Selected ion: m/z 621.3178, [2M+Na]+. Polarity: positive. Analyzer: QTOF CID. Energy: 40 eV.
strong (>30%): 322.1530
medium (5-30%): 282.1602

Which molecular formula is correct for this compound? C17H21N3O2. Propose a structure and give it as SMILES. Cc1cc(C(=O)N2CCCc3cccc(O)c32)nn1C(C)C.
